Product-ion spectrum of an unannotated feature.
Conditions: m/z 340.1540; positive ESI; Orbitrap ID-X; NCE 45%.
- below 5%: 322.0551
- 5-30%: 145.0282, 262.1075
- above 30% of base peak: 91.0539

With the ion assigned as [M+H]+, the free molecule has mass 340.1540 - 1.0073 = 339.1467.
Exam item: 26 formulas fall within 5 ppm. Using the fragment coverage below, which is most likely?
C20H21NO4 -1.0 ppm, 96%
C15H22ClN5O2 +1.5 ppm, 96%
C14H22N5O3P +2.1 ppm, 96%
Coverage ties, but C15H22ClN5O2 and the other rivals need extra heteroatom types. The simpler C20H21NO4 is right (-1.0 ppm; RDBE 11).
Here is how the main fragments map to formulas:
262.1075 C14H16NO4+, loss of benzene (C6H6)
145.0282 C9H5O2+, loss of C11H17NO2
91.0539 C7H7+, loss of C13H15NO4; benzyl/tropylium
Likely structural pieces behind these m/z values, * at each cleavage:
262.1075 *CN1CCc2c(OCC(=O)OCC)cccc2C1=O
91.0539 *Cc1ccccc1
Structure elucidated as CCOC(=O)COc1cccc2c1CCN(Cc1ccccc1)C2=O; its formula is C20H21NO4.
